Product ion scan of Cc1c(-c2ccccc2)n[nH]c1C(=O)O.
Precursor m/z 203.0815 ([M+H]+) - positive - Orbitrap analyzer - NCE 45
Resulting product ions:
103.0540 78
104.0493 10
128.0619 21
129.0697 15
130.0650 93
140.0493 19
185.0709 61
203.0814 100
